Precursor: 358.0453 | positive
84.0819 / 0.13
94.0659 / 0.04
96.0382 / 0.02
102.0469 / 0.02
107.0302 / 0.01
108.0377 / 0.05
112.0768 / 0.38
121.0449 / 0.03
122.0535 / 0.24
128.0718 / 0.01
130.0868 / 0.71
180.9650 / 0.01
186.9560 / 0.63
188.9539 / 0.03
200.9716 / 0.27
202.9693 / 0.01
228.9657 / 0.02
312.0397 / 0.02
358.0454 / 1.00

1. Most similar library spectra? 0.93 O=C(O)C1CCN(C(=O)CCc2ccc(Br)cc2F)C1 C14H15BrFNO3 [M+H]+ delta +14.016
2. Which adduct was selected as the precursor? [M+H]+
3. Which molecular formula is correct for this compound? C15H17BrFNO3
4. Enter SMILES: O=C(O)C1CCN(C(=O)CCc2ccc(Br)cc2F)CC1
5. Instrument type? Bruker timsTOF Pro 2
6. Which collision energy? stepped 20/40/60 eV
7. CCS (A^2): 172.8
